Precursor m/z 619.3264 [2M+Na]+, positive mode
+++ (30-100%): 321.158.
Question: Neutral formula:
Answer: C18H22N2O2
Question: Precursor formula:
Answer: C36H44N4NaO4+
Question: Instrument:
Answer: Bruker timsTOF Pro 2
Question: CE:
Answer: 40 eV
Question: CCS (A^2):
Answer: 252.9
